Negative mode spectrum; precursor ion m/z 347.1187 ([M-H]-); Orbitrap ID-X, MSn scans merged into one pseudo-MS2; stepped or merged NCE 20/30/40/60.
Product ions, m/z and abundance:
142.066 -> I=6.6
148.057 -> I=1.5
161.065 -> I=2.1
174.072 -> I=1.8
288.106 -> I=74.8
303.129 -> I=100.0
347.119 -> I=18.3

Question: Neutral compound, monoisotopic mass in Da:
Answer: 348.1274
Question: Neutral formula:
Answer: C21H17FN2O2
Question: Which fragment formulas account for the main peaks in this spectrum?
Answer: 303.129 C20H16FN2-; 288.106 C19H13FN2-; 142.066 C10H8N-
Question: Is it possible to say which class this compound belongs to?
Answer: Indoles and derivatives / Indolyl carboxylic acids and derivatives
Question: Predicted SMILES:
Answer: Cc1c(Cc2ccc3ccccc3n2)c2cc(F)ccc2n1CC(=O)O
